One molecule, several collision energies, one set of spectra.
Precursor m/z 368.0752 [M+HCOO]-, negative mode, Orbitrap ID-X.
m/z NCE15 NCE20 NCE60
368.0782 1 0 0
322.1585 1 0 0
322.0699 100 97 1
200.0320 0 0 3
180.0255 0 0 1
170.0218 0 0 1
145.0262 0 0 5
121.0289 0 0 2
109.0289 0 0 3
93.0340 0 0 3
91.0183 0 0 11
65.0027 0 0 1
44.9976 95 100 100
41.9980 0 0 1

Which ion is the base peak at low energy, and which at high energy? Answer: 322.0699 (C16H11F3NO3-) and 44.9976 (CHO2-), respectively.
Q: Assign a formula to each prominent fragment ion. 322.0699 C16H11F3NO3-, 91.0183 C6H3O-, 44.9976 CHO2-. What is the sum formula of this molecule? C16H12F3NO3. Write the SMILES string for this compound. O=C(NCc1cccc(C(F)(F)F)c1)c1ccc2c(c1)OCO2.
